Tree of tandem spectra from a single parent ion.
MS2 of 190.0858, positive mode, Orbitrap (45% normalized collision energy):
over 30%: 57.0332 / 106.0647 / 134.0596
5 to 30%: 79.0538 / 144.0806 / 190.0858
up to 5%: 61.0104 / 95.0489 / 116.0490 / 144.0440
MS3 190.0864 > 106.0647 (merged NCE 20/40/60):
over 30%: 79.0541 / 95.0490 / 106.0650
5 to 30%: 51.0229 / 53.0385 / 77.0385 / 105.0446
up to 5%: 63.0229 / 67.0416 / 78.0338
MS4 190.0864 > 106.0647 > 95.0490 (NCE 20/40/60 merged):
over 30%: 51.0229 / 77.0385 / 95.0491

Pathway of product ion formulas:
C11H12NO2+ -(C4H4O2)-> C7H8N+
Adduct: [M+H-H2O]+
Formula: C11H13NO3
Smiles: CCC(=O)Nc1c(C)cccc1C(=O)O
